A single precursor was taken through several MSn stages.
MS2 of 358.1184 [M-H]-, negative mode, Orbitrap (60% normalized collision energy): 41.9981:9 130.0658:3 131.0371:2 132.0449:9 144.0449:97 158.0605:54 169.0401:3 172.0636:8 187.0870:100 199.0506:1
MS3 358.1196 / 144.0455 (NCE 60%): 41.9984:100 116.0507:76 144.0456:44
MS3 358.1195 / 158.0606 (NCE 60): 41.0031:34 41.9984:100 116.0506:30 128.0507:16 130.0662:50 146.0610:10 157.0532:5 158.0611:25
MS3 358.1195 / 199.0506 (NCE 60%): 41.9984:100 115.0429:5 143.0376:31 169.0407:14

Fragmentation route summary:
C21H16N3O3-, minus C12H10N2O2 gives C9H6NO-
C21H16N3O3-, minus C11H8N2O2 gives C10H8NO-
C21H16N3O3-, minus C10H9NO gives C11H7N2O2-
1. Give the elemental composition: C21H17N3O3
2. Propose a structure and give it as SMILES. O=C(c1c[nH]c(=O)c2ccccc12)N1CCC2(C1)C(=O)Nc1ccccc12
